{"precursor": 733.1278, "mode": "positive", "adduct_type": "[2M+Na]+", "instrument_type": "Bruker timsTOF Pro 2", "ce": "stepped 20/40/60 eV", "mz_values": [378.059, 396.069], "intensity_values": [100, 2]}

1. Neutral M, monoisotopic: 355.0690
2. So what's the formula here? C16H15F2NO4S
